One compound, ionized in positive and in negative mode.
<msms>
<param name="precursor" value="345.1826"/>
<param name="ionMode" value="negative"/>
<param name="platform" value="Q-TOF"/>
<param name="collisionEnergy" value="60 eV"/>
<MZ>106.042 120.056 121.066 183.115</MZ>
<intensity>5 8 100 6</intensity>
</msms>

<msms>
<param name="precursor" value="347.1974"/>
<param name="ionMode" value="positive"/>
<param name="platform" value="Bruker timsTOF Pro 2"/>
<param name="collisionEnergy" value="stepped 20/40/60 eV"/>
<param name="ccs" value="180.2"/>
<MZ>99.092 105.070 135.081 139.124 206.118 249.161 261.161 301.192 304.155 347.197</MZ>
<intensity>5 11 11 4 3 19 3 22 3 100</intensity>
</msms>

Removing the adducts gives 346.1899 from 345.1826 as [M-H]-; 346.1901 from 347.1974 as [M+H]+.
Based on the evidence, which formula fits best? C19H26N2O4
Give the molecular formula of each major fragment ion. from the [M-H]- precursor, 183.115 C9H15N2O2-; 121.066 C8H9O-; 106.042 C7H6O-
Identify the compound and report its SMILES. O(CC(=O)N1CCN(C(C(=O)O)C2CC2)CC1)c1cc(C)cc(C)c1
